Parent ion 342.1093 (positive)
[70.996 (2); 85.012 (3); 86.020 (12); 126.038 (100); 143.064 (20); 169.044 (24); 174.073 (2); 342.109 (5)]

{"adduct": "[M+H]+", "neutral_mass": "341.1010", "formula": "C15H17F2N3O2S", "fragments": "143.064 C6H11N2S+", "rdbe": "8", "groups": "urea; benzene ring; thiazole; aryl fluoride", "smiles": "c1(OCCNC(=O)NCc2nc(C)c(C)s2)ccc(F)cc1F", "instrument": "Bruker timsTOF Pro 2", "collision_energy": "20/40/60 eV combined", "ccs": "175.5"}
